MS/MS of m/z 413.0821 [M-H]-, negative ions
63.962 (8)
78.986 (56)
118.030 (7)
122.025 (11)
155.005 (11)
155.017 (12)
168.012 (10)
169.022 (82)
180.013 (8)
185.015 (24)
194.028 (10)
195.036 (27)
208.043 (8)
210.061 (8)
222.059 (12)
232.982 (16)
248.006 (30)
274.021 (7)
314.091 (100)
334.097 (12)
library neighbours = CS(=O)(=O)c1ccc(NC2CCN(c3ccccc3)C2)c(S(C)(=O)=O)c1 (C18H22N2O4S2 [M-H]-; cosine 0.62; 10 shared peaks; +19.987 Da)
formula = C15H21F3N2O4S2
fragments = 274.021 C10H12NO4S2-, 248.006 C8H10NO4S2-, 222.059 C11H12NO2S-, 194.028 C9H8NO2S-, 168.012 C7H6NO2S-, 155.017 C7H7O2S-, 78.986 CH3O2S-, 63.962 O2S-
smiles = CS(=O)(=O)c1ccc(NC2CCCN(CC(F)(F)F)C2)c(S(C)(=O)=O)c1
instrument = Bruker timsTOF Pro 2
collision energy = 60 eV
ccs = 191.7
